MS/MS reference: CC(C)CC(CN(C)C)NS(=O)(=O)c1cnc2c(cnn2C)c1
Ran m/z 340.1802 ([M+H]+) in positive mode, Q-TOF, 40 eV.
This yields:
72.0808 8
83.0860 17
120.0558 4
128.1439 77
132.0561 100
148.0509 26
160.0625 27
196.0183 75
Ion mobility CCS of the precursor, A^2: 180.2
